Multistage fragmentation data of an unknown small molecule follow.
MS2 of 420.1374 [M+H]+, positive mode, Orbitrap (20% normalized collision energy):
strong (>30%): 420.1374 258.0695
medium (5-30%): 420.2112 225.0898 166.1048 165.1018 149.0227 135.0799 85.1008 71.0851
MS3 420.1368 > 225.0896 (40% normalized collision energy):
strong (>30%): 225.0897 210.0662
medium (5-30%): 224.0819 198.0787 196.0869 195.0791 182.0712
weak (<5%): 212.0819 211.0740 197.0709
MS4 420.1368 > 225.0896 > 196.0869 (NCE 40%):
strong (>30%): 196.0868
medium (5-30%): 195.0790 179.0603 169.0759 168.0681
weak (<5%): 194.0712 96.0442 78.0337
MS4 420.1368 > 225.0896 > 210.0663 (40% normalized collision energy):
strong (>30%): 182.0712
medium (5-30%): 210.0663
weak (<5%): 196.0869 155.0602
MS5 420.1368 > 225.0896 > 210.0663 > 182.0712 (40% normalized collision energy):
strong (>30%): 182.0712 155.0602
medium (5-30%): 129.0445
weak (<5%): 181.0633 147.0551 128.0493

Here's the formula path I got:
C23H22N3O3S+ -(C10H11O2S)-> C13H11N3O+ -(CHO)-> C12H10N3+
C23H22N3O3S+ -(C10H11O2S)-> C13H11N3O+ -(CH3)-> C12H8N3O+ -(CO)-> C11H8N3+
1. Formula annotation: C23H21N3O3S
2. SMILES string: COc1cccc(CCC(=O)Nc2ccc3c(c2)Sc2ncccc2C(=O)N3C)c1
3. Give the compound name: 3-(3-methoxyphenyl)-N-(6-methyl-5-oxo-5,6-dihydropyrido[2,3-b][1,5]benzothiazepin-9-yl)propanamide
